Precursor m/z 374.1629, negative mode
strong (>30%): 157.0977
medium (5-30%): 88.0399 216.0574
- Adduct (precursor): [M-H]-
- Molecular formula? C18H22FN5O3
- Formula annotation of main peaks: 216.0574 C11H7FN3O-; 157.0977 C7H13N2O2-; 88.0399 C3H6NO2-
- RDBE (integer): 10
- Can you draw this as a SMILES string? C(=O)(NCc1ccc(-n2ccnc2)c(F)c1)N1CCN(C(=O)COC)CC1
- MS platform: Orbitrap ID-X
- Energy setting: 30% (normalized)
